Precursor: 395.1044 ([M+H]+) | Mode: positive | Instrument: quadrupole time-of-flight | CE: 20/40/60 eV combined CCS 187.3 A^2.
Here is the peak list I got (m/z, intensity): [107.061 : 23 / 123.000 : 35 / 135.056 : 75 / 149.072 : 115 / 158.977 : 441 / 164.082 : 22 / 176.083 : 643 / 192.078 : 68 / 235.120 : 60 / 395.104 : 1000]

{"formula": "C18H20Cl2N4O2", "smiles": "Cc1oc2nc(CN(CCO)Cc3ccc(Cl)c(Cl)c3)nc(N)c2c1C"}
